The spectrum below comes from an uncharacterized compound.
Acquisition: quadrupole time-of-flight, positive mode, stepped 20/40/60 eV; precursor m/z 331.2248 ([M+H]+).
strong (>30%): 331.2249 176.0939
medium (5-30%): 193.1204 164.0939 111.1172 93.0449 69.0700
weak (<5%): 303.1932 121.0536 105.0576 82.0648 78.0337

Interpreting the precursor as [M+H]+ gives M = 331.2248 - 1.0073, i.e. 330.2175 Da.
Accurate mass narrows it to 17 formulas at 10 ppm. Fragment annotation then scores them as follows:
C14H27FN6O2 -1.3 ppm, 100%
C17H26N6O +2.2 ppm, 100%
C15H31N4O2P -2.8 ppm, 100%
C16H31ClN4O -3.4 ppm, 92%
C12H26F4N6 +6.1 ppm, 36%
Candidate C17H26N6O preferred (+2.2 ppm, RDBE 8); candidates such as C14H27FN6O2 achieve the same coverage only with more heteroatom kinds.
Observed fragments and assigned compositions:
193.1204 C8H13N6+, loss of C9H14O
176.0939 C8H10N5+, loss of C9H17NO
164.0939 C7H10N5+, loss of C10H17NO
111.1172 C8H15+, loss of C9H12N6O
69.0700 C5H9+, loss of C12H18N6O
Substructure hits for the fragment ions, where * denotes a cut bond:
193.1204 *NCc1nnc2ccc(N(C)C)nn12
176.0939 *Cc1nnc2ccc(N(C)C)nn12
164.0939 *c1nnc2ccc(N(C)C)nn12
111.1172 *C1(CC(C)C)CCC1
The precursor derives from N-{[6-(dimethylamino)-[1,2,4]triazolo[4,3-b]pyridazin-3-yl]methyl}-1-(2-methylpropyl)cyclobutane-1-carboxamide (C17H26N6O), SMILES CC(C)CC1(C(=O)NCc2nnc3ccc(N(C)C)nn23)CCC1.
